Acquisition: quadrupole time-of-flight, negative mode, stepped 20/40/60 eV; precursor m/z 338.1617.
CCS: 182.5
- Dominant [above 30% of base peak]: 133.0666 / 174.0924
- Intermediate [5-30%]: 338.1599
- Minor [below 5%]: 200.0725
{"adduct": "[M-H]-", "formula": "C18H21N5O2", "smiles": "Cc1c(C(C)NC(=O)NCc2nnc3n2CCC3)oc2ccccc12"}
